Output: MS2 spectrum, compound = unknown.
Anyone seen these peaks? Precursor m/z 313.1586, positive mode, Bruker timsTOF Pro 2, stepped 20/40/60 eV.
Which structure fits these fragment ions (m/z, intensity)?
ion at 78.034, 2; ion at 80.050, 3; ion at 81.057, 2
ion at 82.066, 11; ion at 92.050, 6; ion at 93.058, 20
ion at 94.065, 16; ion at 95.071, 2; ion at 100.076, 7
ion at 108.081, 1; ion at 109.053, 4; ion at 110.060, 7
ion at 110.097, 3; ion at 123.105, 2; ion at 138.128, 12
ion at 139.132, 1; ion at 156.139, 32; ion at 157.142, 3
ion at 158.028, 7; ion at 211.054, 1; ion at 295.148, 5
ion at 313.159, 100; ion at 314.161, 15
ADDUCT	[M+H]+
FRAGMENTS	158.028 C6H8NO2S+, 156.139 C9H18NO+, 138.128 C9H16N+, 100.076 C5H10NO+, 94.065 C6H8N+, 93.058 C6H7N+, 92.050 C6H6N+, 82.066 C5H8N+
FORMULA	C15H24N2O3S
RDBE	5
SMILES	Cc1ccc(S(=O)(=O)N2CCC(C(C)(C)C)C(O)C2)cn1
